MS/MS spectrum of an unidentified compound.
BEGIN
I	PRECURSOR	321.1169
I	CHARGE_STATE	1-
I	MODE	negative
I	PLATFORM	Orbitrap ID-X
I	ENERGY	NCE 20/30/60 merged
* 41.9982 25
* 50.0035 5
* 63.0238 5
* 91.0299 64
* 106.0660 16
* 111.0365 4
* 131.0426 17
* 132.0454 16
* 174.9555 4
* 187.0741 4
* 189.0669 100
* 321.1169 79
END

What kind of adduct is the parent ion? [M-H]-
Formula: C15H16F2N4O2
Identify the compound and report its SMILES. CNC(=O)c1ccc(C)c(NC(=O)c2cn(C)nc2C(F)F)c1
Putative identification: 3-(difluoromethyl)-1-methyl-N-[2-methyl-5-(methylcarbamoyl)phenyl]-1H-pyrazole-4-carboxamide
